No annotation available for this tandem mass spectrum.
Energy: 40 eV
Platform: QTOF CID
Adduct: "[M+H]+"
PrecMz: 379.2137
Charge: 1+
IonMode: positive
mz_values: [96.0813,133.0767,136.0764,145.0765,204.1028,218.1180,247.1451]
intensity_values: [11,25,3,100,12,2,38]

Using [M+H]+, the arithmetic 379.2137 - 1.0073 gives 378.2064 Da for M.
Elemental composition C22H26N4O2 (+2.2 ppm, RDBE 12), picked from 52 formulas within 10 ppm.
Observed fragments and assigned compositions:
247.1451 C14H19N2O2+, loss of C8H8N2
204.1028 C12H14NO2+, loss of C10H13N3
145.0765 C9H9N2+, loss of C13H18N2O2
136.0764 C8H10NO+, loss of C14H17N3O
133.0767 C8H9N2+, loss of C14H18N2O2
96.0813 C6H10N+, loss of C16H17N3O2
Substructure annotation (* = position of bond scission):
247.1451 *CN1CCC(C(=O)Nc2ccccc2OC)CC1
145.0765 *Cc1cnc2c(C)cccn12
133.0767 *c1cnc2c(C)cccn12
96.0813 *CN1CCC(*)CC1
The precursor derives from N-(2-methoxyphenyl)-1-({8-methylimidazo[1,2-a]pyridin-3-yl}methyl)piperidine-4-carboxamide (C22H26N4O2), SMILES COc1ccccc1NC(=O)C1CCN(Cc2cnc3c(C)cccn23)CC1.
